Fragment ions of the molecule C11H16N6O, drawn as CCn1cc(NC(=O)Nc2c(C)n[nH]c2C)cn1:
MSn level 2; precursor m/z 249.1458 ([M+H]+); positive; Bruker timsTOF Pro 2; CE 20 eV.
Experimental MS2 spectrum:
95.061 5
110.036 2
112.087 26
138.067 100
249.147 61
CCS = 165.0
